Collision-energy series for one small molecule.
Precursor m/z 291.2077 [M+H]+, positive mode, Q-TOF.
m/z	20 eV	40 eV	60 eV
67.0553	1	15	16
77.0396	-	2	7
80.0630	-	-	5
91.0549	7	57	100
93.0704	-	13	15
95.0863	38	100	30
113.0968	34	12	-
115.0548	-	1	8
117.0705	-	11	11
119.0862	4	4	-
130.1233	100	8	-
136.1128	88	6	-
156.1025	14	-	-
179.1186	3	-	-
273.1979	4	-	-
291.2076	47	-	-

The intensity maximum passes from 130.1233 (C7H16NO+) at low energy to 91.0549 (C7H7+) at high energy.
Formula	C17H26N2O2
Smiles	CC1CC(CNC(=O)NCCCc2ccccc2)CCO1
Name	3-[(2-methyloxan-4-yl)methyl]-1-(3-phenylpropyl)urea
